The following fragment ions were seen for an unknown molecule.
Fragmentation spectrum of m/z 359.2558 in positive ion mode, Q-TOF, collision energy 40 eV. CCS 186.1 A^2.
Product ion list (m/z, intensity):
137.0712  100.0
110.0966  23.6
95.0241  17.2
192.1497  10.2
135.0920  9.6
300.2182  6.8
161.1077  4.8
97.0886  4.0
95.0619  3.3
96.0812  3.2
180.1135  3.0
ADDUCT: [M+H]+
FORMULA: C19H30N6O
SMILES: c1(C2C(CN(C)C(=O)c3ccn(C(C)C)n3)CCCN2C)ccnn1C
